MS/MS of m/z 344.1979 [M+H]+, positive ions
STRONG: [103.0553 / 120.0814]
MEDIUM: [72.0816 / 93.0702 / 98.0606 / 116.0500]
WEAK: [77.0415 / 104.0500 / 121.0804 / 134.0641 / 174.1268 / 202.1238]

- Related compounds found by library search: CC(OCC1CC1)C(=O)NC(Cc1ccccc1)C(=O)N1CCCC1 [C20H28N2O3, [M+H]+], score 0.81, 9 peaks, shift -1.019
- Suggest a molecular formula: C19H25N3O3
- Determine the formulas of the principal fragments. 120.0814 C8H10N+, 116.0500 C8H6N+, 103.0553 C8H7+, 98.0606 C5H8NO+, 72.0816 C4H10N+
- What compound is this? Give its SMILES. CN1CC(C(=O)NC(Cc2ccccc2)C(=O)N2CCCC2)CC1=O
- Annotated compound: 1-methyl-5-oxo-N-[1-oxo-3-phenyl-1-(pyrrolidin-1-yl)propan-2-yl]pyrrolidine-3-carboxamide
- MS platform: Bruker timsTOF Pro 2
- Which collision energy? 60 eV
- Collision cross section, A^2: 181.8
